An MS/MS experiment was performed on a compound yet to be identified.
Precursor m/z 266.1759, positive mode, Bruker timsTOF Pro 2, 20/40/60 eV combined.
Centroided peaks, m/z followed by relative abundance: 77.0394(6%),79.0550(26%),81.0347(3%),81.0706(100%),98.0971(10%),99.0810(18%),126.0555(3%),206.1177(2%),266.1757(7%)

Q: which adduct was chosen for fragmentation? [M+H]+
Annotated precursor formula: C15H24NO3+
What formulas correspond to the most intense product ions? 99.0810 C6H11O+; 81.0706 C6H9+; 79.0550 C6H7+
Give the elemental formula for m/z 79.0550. C6H7+
Identify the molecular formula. C15H23NO3
Sum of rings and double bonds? 5
SMILES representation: CC(C)OC1CC(NC(=O)Cc2ccoc2)C1(C)C
